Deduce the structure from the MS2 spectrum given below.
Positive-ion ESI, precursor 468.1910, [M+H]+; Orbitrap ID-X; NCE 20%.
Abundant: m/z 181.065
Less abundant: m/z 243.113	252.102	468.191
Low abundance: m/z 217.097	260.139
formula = C28H25N3O4
smiles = CCOc1ccc(-c2ccc(=O)n(CCNC(=O)C3c4ccccc4Oc4ccccc43)n2)cc1
